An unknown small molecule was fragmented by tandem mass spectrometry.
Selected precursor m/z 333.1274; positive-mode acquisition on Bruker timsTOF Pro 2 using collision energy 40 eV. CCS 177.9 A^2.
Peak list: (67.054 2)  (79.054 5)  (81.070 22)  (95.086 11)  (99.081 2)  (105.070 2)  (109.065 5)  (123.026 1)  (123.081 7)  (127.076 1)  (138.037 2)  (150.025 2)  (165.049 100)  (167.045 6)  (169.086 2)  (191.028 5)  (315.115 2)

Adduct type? [M+H]+. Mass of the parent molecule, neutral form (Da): 332.1195. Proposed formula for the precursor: C17H21N2O3S+. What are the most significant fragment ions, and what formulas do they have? 165.049 C8H9N2S+; 95.086 C7H11+; 81.070 C6H9+. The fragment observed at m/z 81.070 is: C6H9+. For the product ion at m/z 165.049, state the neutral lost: C9H12O3. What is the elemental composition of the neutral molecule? C17H20N2O3S. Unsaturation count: 9. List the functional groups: carboxylic acid; amide; benzene ring; thiazole. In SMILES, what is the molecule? C1CCC(CC(=O)O)(CC(=O)Nc2nc3ccc(C)cc3s2)C1.
